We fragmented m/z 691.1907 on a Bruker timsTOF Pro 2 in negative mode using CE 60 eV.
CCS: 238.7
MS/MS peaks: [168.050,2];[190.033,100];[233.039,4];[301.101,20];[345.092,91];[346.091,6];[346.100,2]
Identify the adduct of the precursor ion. [2M-H]-. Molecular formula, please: C17H18N2O4S. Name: 1-[2-(2-methoxyphenyl)-1,3-thiazole-4-carbonyl]-3-methylpyrrolidine-3-carboxylic acid. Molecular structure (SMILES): COc1ccccc1-c1nc(C(=O)N2CCC(C)(C(=O)O)C2)cs1.
